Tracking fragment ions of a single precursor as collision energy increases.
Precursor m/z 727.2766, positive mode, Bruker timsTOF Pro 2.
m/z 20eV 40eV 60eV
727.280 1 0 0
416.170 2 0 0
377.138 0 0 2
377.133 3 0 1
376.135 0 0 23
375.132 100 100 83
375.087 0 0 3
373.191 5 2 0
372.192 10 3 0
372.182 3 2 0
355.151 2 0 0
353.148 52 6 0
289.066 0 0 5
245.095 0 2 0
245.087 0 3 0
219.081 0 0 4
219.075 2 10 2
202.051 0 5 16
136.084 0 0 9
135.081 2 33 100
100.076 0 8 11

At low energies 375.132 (C20H20N2NaO4+) dominates the spectrum; 135.081 (C9H11O+) does so at high energies.
Precursor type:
[2M+Na]+
For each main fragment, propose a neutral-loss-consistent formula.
375.132 C20H20N2NaO4+, 202.051 C11H8NO3+, 135.081 C9H11O+
What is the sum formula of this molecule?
C20H20N2O4
Please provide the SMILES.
COc1ccccc1C(C)NC(=O)c1cccc(N2C(=O)CCC2=O)c1
Can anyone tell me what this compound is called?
3-(2,5-dioxopyrrolidin-1-yl)-N-[1-(2-methoxyphenyl)ethyl]benzamide
